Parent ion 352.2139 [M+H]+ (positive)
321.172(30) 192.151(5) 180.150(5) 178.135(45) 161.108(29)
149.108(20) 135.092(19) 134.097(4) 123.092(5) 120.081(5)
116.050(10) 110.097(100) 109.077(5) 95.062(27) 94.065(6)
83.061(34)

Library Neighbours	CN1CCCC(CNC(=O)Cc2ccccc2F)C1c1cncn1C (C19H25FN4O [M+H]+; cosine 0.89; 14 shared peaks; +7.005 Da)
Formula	C20H25N5O
Smiles	CN1CCCC(CNC(=O)Cc2ccc(C#N)cc2)C1c1cncn1C
Instrument	Bruker timsTOF Pro 2
Collision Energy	40 eV
Ccs	190.2
